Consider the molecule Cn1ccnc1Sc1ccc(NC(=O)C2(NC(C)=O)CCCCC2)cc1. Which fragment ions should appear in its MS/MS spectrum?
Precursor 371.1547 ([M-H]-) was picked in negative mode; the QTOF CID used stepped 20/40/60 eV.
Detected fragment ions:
(122.007,2) [C6H4NS-]
(123.015,45) [C6H5NS-]
(150.002,4) [C7H4NOS-]
(189.037,6)
(204.060,100) [C10H10N3S-]
(329.145,35) [C17H21N4OS-]
(371.155,47) [C19H23N4O2S-]
